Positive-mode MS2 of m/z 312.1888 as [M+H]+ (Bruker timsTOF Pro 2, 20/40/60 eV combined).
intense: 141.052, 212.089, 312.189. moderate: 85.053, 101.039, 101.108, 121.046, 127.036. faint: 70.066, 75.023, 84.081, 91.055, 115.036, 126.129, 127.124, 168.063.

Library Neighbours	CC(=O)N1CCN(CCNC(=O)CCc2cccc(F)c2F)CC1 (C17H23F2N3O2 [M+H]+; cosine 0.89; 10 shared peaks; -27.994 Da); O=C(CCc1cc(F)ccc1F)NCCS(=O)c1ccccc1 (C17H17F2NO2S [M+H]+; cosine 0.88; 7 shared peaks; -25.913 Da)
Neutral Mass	311.1809
Candidate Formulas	C18H27ClFN (-0.3 ppm), C16H23F2N3O (+1.9 ppm), C19H22FN3 (+5.6 ppm), C9H20F3N9 (+6.9 ppm), C11H26FN5O2S (+7.7 ppm); 18 CHNOPSFCl formulas within 10 ppm
Formula	C16H23F2N3O
Fragments	212.089 C11H12F2NO+; 168.063 C9H8F2N+; 141.052 C8H7F2+; 127.124 C7H15N2+; 127.036 C7H5F2+; 101.108 C5H13N2+; 85.053 C4H7NO+
Smiles	CN1CCN(CCNC(=O)CCc2cccc(F)c2F)CC1
